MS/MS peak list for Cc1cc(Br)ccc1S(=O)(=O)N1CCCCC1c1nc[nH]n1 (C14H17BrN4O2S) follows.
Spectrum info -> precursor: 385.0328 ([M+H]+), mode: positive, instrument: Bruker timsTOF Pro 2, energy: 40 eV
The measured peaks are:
70.0657 9 C4H8N+
83.0482 13
84.0813 8 C5H10N+
96.0567 14 C4H6N3+
108.0561 16 C5H6N3+
110.0196 9 C6H6S+
122.0720 12 C6H8N3+
124.0878 19 C6H10N3+
134.0725 14 C7H8N3+
136.0878 97 C7H10N3+
151.0988 19 C7H11N4+
168.9657 100 C7H6Br+
196.9717 10
232.9269 37 C7H6BrO2S+
317.9983 13
385.0301 10 C14H18BrN4O2S+
Collision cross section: 179.5
